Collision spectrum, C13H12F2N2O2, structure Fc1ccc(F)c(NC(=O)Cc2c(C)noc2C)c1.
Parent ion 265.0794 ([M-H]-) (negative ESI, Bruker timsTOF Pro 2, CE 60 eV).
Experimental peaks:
low [below 5%]:
94.0285 / 121.0274 / 69.0337 / 132.0486 / 89.0047
mid [5-30%]:
74.0035 / 89.0029 / 116.0137
high [above 30% of base peak]:
88.0200 / 108.0253 / 136.0209 / 128.0320
